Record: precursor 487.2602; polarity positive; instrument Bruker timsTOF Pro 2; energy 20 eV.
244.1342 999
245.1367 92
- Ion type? [2M+H]+
- Chemical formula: C15H17NO2
